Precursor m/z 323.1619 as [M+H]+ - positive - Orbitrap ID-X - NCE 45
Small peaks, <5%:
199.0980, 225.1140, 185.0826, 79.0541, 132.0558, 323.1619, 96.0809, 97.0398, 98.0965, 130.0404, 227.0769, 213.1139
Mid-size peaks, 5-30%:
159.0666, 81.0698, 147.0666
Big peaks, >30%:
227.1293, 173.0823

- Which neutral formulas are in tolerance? C17H18N6O (+1.3 ppm), C9H19F5N6O (+1.8 ppm), C9H22N8O3S (+3.3 ppm); 19 CHNOPSFCl formulas within 5 ppm
- Elemental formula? C17H18N6O
- Identify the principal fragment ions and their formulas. 227.1293 C13H15N4+, 173.0823 C9H9N4+, 159.0666 C8H7N4+, 147.0666 C7H7N4+, 81.0698 C6H9+
- Substructure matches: pyridine; piperidine; pyrimidine
- Output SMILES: c1cnc2ncnc(N3CCCC(COc4ncccn4)C3)c2c1
